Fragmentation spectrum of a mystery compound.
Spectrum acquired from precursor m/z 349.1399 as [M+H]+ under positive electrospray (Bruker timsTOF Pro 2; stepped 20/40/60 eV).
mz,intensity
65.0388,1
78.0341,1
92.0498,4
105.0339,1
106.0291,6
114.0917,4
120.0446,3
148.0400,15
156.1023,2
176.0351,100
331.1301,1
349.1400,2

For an [M+H]+ ion, the uncharged species has mass 349.1399 - 1.0073 = 348.1326 Da.
10 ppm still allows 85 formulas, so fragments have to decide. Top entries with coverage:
C10H20N8O4S -0.6 ppm, 28%
C9H22ClFN6O5 +0.6 ppm, 76%
C17H20N2O6 +1.4 ppm, 100%
C15H22F2N2O3S +2.0 ppm, 28%
C18H16N6O2 -2.4 ppm, 27%
Fragment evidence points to C17H20N2O6; deviation +1.4 ppm, 9 rings plus double bonds.
Breaking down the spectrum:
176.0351 C9H6NO3+, loss of C8H15NO3
148.0400 C8H6NO2+, loss of C9H15NO4
114.0917 C6H12NO+, loss of C11H9NO5
106.0291 C6H4NO+, loss of C11H17NO5
92.0498 C6H6N+, loss of C11H15NO6
Which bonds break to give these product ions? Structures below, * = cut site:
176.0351 *C(=O)c1ccc2c(c1)OCC(=O)N2
148.0400 *c1ccc2c(c1)OCC(=O)N2
114.0917 *CN(*)C1CCOCC1
What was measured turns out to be O=C(O)CCN(C(=O)c1ccc2c(c1)OCC(=O)N2)C1CCOCC1, i.e. C17H20N2O6.
